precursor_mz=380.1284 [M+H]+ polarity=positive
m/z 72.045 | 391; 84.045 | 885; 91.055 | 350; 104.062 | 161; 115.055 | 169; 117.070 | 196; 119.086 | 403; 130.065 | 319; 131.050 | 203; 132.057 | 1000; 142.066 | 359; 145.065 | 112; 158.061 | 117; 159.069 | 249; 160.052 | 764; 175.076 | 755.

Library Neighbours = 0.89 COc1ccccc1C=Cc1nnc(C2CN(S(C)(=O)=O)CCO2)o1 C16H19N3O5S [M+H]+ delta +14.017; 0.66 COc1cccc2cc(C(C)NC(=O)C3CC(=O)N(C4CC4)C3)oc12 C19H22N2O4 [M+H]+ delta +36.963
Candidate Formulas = C17H21N3O5S (+2.5 ppm), C14H23ClFN5O2S (-8.9 ppm), C13H23ClN5O4P (+9.2 ppm); 119 CHNOPSFCl formulas within 10 ppm
Formula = C17H21N3O5S
Diagnostic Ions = 91.055 = benzyl/tropylium
Rdbe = 9
Smiles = COc1ccc(C)cc1C=Cc1nnc(C2CN(S(C)(=O)=O)CCO2)o1
Name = 4-methanesulfonyl-2-{5-[2-(2-methoxy-5-methylphenyl)ethenyl]-1,3,4-oxadiazol-2-yl}morpholine
Instrument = Bruker timsTOF Pro 2
Collision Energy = 60 eV
Ccs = 189.3
